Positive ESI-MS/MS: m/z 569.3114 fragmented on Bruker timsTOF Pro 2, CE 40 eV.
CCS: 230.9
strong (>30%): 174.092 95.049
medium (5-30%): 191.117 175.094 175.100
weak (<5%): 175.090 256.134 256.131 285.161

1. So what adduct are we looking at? [2M+H]+
2. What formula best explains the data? C17H20N2O2
3. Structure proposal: Cc1ccc(CNCc2ccc(N3CCCC3=O)cc2)o1
4. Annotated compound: 1-[4-({[(5-methylfuran-2-yl)methyl]amino}methyl)phenyl]pyrrolidin-2-one
